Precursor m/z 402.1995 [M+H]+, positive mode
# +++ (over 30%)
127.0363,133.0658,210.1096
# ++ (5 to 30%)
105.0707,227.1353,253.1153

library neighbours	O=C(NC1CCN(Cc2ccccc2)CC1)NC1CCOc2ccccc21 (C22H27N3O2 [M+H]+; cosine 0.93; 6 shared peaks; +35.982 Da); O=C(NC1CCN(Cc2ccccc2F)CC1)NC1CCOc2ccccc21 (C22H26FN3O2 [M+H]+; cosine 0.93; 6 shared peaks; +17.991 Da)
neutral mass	401.1915
formula	C22H25F2N3O2
fragments	227.1353 C12H17F2N2+, 210.1096 C12H14F2N+, 127.0363 C7H5F2+
groups	tertiary amine, urea, benzene ring, piperidine, aryl fluoride
smiles	O=C(NC1CCN(Cc2ccc(F)c(F)c2)CC1)NC1CCOc2ccccc21
name	3-{1-[(3,4-difluorophenyl)methyl]piperidin-4-yl}-1-(3,4-dihydro-2H-1-benzopyran-4-yl)urea
instrument	Bruker timsTOF Pro 2
collision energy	40 eV
ccs	194.7
